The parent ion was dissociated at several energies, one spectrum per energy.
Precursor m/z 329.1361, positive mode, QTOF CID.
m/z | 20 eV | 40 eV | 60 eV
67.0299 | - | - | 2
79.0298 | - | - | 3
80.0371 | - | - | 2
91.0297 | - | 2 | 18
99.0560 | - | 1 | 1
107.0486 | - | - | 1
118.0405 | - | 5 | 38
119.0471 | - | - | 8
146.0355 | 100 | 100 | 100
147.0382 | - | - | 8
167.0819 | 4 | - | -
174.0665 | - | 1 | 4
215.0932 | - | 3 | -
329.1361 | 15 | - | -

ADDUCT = [M+H]+
FRAGMENTS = 146.0355 C7H4N3O+, 118.0405 C6H4N3+, 91.0297 C5H3N2+
FORMULA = C15H16N6O3
SMILES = O=C(NC1COCC1Oc1cnn(C)c1)c1cnn2ccncc12
